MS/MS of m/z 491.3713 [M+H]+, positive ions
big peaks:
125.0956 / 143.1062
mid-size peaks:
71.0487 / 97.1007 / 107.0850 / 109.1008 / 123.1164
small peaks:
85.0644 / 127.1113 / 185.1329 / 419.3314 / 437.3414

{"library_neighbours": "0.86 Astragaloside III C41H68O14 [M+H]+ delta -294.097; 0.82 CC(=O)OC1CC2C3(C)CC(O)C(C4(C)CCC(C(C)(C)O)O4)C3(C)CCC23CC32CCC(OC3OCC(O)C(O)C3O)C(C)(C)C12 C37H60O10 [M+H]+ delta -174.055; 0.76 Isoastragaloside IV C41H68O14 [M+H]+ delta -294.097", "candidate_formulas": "C24H48F2N6S (+2.2 ppm), C28H52F2O2S (-3.2 ppm), C30H50O5 (-3.7 ppm); 18 CHNOPSFCl formulas within 5 ppm", "formula": "C30H50O5", "precursor_ion": "C30H51O5+", "fragments": "143.1062 C8H15O2+, 125.0956 C8H13O+, 107.0850 C8H11+, 97.1007 C7H13+, 71.0487 C4H7O+", "class": "Prenol lipids / Terpene glycosides", "np_class": "Terpenoids / Triterpenoids / Cycloartane triterpenoids", "smiles": "CC(C)(O)C1CCC(C)(C2C(O)CC3(C)C4CC(O)C5C(C)(C)C(O)CCC56CC46CCC23C)O1", "name": "Cycloastragenol", "main_genus": "Astragalus", "instrument": "Orbitrap ID-X", "collision_energy": "NCE 30"}
